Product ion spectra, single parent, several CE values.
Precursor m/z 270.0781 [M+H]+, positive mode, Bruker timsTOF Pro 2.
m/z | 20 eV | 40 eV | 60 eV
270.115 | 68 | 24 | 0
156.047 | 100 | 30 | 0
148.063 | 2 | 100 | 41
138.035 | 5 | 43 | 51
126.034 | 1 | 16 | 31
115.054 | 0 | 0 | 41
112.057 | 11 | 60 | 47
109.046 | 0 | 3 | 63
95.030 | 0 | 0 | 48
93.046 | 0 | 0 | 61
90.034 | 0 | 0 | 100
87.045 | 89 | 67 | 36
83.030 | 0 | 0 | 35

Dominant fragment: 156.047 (C7H7FNO2+) at low energy, 90.034 (C6H4N+) at high energy.
1. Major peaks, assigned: 156.047 C7H7FNO2+; 138.035 C7H5FNO+; 112.057 C6H7FN+; 109.046 C7H6F+; 95.030 C6H4F+; 90.034 C6H4N+; 87.045 C4H7O2+
2. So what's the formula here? C12H12FNO5
3. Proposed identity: 4-(1,4-dioxane-2-amido)-3-fluorobenzoic acid
4. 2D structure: Fc1cc(C(=O)O)ccc1NC(=O)C1COCCO1
